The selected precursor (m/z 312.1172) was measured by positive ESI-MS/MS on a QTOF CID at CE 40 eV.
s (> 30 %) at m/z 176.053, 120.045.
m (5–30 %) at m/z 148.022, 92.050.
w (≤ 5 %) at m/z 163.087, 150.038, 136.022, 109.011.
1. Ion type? [M+H]+
2. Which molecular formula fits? C17H17N3OS
3. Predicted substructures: amide, benzene ring, pyridine, thiazole
4. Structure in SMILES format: N(C(=O)c1cccnc1C)C(C)Cc1nc2ccccc2s1
